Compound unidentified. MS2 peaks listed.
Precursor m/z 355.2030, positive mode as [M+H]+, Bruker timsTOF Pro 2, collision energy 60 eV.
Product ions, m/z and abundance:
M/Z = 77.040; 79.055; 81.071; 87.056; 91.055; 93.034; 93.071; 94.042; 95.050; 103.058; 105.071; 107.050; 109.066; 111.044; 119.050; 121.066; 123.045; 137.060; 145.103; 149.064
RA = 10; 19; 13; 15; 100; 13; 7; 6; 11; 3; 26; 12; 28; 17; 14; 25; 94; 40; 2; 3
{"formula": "C21H26N2O3", "name": "N-(2,2-dimethyl-3-phenylpropyl)-8-hydroxy-2,3,4,5-tetrahydro-1,4-benzoxazepine-4-carboxamide", "smiles": "CC(C)(CNC(=O)N1CCOc2cc(O)ccc2C1)Cc1ccccc1"}
